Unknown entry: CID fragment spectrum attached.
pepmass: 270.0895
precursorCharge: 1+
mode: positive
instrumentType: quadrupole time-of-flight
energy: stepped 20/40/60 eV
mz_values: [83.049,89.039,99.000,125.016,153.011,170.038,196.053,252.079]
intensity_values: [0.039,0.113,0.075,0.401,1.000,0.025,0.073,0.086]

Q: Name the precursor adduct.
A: [M+H]+
Q: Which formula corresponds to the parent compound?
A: C13H16ClNO3
Q: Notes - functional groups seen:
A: carboxylic acid, amide, benzene ring, aryl chloride
Q: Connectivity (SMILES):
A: Cc1cccc(C(=O)NC(C)C(C)C(=O)O)c1Cl
Q: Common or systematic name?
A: 3-[(2-chloro-3-methylphenyl)formamido]-2-methylbutanoic acid
